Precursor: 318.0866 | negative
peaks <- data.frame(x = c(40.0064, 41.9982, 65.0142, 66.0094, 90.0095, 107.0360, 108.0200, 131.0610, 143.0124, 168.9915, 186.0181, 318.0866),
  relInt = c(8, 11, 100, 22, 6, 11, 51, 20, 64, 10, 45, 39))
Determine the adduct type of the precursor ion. [M-H]-. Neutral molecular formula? C13H14ClN7O. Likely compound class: Organoheterocyclic compounds > Diazines > Pyrazines. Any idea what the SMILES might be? NC(=NCc1ccccc1)NC(=O)c1nc(Cl)c(N)nc1N. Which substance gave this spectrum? Benzamil. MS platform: Orbitrap ID-X, MSn scans merged into one pseudo-MS2. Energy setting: merged NCE 20/30/40/60.
